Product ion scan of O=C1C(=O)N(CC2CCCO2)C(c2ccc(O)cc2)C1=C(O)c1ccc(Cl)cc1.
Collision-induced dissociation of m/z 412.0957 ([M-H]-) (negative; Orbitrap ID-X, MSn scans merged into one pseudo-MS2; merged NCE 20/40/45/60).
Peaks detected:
93.035 (11), 117.035 (8), 145.029 (13), 165.071 (19), 179.050 (6), 192.058 (3), 193.066 (23), 197.061 (9), 211.076 (18), 220.053 (7), 221.060 (100), 239.071 (10), 257.037 (63), 285.032 (34), 412.096 (49)
